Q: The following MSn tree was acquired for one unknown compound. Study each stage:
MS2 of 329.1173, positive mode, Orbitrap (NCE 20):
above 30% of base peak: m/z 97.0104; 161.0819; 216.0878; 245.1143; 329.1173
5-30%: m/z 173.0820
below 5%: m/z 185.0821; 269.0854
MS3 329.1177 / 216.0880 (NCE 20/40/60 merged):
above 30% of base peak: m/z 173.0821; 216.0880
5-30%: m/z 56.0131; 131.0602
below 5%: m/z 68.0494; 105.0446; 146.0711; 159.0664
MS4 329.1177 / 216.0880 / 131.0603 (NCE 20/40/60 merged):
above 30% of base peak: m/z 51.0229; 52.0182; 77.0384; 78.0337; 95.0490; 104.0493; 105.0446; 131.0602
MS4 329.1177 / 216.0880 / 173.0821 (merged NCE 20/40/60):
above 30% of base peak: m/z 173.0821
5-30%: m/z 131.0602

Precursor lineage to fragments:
C15H17N6OS+, minus C5H7NS gives C10H10N5O+, minus CHNO gives C9H9N4+
{"adduct": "[M+H]+", "formula": "C15H16N6OS", "smiles": "Cn1nc(-c2cnccn2)cc1CNC(=O)NCc1cccs1"}
